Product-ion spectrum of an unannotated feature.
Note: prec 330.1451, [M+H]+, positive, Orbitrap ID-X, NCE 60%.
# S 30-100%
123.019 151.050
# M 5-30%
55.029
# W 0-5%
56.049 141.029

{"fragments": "151.050 C7H7N2O2+, 123.019 C5H3N2O2+, 55.029 C2H3N2+", "formula": "C17H19N3O4", "rdbe": "10", "groups": "ester, amide, methoxy, benzene ring, pyrazole", "smiles": "COC(=O)C(Cc1ccccc1)NC(=O)c1cnn2c1OCCC2"}
